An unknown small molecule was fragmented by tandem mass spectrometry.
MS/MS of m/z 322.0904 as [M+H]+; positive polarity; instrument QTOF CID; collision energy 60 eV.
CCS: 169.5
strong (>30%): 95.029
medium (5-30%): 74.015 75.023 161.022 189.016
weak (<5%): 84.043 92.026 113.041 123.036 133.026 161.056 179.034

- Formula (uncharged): C13H14F3NO5
- SMILES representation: OC(CNC(=O)c1cccc(OC(F)(F)F)c1)CC(=O)OC
